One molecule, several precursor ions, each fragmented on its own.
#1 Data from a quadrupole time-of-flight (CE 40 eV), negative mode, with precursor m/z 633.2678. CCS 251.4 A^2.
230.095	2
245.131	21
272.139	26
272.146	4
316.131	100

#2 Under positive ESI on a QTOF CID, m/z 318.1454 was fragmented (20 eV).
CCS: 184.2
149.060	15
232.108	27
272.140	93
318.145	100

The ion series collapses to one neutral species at 317.1375 from 633.2678 as [2M-H]-, 317.1381 from 318.1454 as [M+H]+.
Formula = C16H19N3O4
Fragments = from the [M+H]+ precursor, 272.140 C15H18N3O2+, 232.108 C12H14N3O2+, 149.060 C9H9O2+
Smiles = CCOc1ccc(C(=O)Nc2cnn(C(C)(C)C(=O)O)c2)cc1
Name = 2-[4-(4-ethoxybenzamido)-1H-pyrazol-1-yl]-2-methylpropanoic acid
